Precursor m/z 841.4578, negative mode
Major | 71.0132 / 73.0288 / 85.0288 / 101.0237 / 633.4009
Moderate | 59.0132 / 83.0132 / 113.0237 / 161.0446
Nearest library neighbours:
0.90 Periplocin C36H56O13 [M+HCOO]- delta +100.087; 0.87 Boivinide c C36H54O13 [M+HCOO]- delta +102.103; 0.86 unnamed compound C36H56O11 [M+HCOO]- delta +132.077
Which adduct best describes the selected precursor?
[M+HCOO]-
From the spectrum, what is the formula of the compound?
C42H68O14
Interpret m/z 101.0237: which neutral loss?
C39H64O13
From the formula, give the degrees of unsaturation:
9
Predicted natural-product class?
Terpenoids / Triterpenoids
Elucidated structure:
CC1(C)CCC2(C(=O)OC3OC(CO)C(O)C(O)C3O)C(O)CC3(C)C(=CCC4C5(C)CCC(OC6OC(CO)C(O)C(O)C6O)C(C)(C)C5CCC43C)C2C1
Title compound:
Eclalbasaponin I
Typical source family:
Asteraceae
Which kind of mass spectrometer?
Orbitrap ID-X
Which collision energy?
stepped or merged NCE 20/30/60
